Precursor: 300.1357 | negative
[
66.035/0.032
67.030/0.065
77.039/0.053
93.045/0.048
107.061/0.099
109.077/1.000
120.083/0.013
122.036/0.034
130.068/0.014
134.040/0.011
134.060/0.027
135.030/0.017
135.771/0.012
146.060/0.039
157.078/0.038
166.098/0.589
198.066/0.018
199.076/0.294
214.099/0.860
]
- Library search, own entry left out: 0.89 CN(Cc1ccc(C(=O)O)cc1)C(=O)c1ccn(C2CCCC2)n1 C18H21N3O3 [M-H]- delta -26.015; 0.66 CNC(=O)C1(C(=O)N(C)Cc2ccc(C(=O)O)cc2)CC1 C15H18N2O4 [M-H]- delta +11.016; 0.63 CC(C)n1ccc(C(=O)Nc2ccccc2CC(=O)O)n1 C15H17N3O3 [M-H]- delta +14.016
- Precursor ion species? [M-H]-
- Identify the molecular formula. C16H19N3O3
- Structural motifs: carboxylic acid; amide; benzene ring; pyrazole
- Propose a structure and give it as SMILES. CC(C)n1ccc(C(=O)N(C)Cc2ccc(C(=O)O)cc2)n1
- Record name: 4-({N-methyl-1-[1-(propan-2-yl)-1H-pyrazol-3-yl]formamido}methyl)benzoic acid
- Instrument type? Bruker timsTOF Pro 2
- Energy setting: 40 eV
- CCS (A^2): 185.3
